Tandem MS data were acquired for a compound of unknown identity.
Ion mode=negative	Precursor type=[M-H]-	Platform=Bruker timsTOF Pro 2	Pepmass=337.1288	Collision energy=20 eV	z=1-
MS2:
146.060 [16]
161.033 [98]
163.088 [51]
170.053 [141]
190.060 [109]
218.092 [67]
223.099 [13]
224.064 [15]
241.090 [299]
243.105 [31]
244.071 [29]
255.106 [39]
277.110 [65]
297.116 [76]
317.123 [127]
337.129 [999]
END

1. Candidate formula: C16H17F3N4O
2. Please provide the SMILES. O=C(CCN1CCc2[nH]nc(C(F)(F)F)c2C1)Nc1ccccc1
